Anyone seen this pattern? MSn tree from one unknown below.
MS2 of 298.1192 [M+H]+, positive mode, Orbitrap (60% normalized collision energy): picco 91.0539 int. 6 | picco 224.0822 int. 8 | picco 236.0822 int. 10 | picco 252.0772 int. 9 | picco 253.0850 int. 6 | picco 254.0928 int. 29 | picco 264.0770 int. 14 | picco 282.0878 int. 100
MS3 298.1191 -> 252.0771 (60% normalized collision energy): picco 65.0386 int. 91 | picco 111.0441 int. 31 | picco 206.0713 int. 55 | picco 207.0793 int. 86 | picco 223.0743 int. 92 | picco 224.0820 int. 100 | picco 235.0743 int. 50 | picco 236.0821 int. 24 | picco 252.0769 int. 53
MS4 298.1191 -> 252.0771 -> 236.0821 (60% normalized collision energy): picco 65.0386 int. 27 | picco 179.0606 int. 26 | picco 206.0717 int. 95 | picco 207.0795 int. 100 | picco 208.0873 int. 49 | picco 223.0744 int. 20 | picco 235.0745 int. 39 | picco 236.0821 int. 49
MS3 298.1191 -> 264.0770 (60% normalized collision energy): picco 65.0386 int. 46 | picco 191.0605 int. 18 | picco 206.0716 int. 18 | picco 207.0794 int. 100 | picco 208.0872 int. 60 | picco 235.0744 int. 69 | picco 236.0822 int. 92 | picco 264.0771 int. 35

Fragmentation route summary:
C16H16N3O3+ -(C2H6O)-> C14H10N3O2+ -(O)-> C14H10N3O+
C16H16N3O3+ -(CH6O)-> C15H10N3O2+
formula	C16H15N3O3
class	Organoheterocyclic compounds > Diazanaphthalenes > Benzodiazines
smiles	COc1cc2ncnc(Nc3cccc(O)c3)c2cc1OC
name	whi-p180
